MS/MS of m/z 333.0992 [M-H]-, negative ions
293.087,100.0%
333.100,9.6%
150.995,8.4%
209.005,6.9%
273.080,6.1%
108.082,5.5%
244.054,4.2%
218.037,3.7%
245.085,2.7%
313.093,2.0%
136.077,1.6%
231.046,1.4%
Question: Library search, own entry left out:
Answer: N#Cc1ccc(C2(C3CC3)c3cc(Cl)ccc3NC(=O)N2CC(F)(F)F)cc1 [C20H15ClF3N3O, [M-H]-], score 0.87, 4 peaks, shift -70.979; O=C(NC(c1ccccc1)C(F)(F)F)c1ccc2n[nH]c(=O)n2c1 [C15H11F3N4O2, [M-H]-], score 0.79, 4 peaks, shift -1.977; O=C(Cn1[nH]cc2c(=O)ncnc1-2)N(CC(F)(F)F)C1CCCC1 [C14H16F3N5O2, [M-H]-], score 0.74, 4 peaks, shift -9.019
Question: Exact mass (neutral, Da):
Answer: 334.1060
Question: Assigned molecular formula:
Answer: C15H18ClF3N2O
Question: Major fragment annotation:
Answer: 293.087 C15H15ClFN2O-; 273.080 C15H14ClN2O-; 218.037 C12H9ClNO-; 209.005 C10H5ClFNO-; 150.995 C8H4ClO-; 108.082 C7H10N-
Question: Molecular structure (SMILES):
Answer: O=C(CC1CCNCC1)NC(c1ccc(Cl)cc1)C(F)(F)F
Question: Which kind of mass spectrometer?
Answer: Bruker timsTOF Pro 2
Question: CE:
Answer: 20/40/60 eV combined
Question: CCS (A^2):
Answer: 175.8
